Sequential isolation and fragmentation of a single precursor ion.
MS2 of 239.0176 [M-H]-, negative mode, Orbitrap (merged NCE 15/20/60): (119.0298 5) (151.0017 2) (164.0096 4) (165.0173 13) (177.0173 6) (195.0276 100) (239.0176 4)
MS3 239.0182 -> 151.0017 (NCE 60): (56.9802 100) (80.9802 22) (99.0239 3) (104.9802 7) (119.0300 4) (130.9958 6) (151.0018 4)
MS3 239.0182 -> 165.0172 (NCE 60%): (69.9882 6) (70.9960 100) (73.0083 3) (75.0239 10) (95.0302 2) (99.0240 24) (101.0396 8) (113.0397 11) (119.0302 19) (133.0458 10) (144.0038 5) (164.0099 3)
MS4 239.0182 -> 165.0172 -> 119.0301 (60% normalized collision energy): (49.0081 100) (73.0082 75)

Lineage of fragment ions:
C11H8FO3S- -(C3H4O3)-> C8H4FS-
C11H8FO3S- -(C2H2O3)-> C9H6FS- -(CH2S)-> C8H4F-
Molecular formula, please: C11H9FO3S
Assigned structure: COCc1c(C(=O)O)sc2cccc(F)c12
